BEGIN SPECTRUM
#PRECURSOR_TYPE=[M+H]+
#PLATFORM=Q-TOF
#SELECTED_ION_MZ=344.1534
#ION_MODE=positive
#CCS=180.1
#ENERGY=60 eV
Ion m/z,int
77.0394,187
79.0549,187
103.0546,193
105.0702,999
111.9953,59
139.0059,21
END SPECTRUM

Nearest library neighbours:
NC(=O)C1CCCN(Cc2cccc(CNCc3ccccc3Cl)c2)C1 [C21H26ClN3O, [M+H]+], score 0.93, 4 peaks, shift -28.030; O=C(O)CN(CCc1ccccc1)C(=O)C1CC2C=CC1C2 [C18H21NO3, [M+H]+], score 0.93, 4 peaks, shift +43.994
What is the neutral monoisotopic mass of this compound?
343.1451
Formula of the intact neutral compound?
C19H22ClN3O
What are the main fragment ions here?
111.9953 C5H3ClN+, 105.0702 C8H9+, 103.0546 C8H7+, 79.0549 C6H7+, 77.0394 C6H5+
Deduced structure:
O=C(NC1CCN(CCc2ccccc2)CC1)c1cc(Cl)ccn1
